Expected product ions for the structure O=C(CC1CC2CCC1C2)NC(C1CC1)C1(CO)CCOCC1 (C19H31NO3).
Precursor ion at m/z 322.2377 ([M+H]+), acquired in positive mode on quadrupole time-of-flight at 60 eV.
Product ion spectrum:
**High (over 30%)** 105.0703 [C8H9+], 95.0861 [C7H11+], 93.0702 [C7H9+], 91.0547 [C7H7+], 79.0549 [C6H7+], 77.0392 [C6H5+]
**Mid (5 to 30%)** 202.0690, 201.0666, 154.1235 [C9H16NO+], 109.1018 [C8H13+], 83.0497 [C5H7O+], 81.0706 [C6H9+]
